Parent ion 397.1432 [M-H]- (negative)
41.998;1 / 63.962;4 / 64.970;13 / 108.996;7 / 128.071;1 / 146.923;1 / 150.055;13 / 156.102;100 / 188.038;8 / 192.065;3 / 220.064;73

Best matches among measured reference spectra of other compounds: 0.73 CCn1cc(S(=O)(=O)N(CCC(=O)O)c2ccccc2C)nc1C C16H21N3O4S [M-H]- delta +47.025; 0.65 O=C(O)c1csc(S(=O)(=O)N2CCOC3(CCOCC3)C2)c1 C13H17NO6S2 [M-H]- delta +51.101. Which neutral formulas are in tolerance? C12H24F5N4O3P (-0.4 ppm), C18H26N2O6S (-1.7 ppm), C13H25Cl2FN8O (-1.9 ppm); 68 CHNOPSFCl formulas within 5 ppm. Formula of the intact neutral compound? C18H26N2O6S. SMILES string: CCOC(=O)C1CCN(S(=O)(=O)CCNC(=O)c2ccc(OC)cc2)CC1. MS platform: Orbitrap ID-X. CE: NCE 30%.
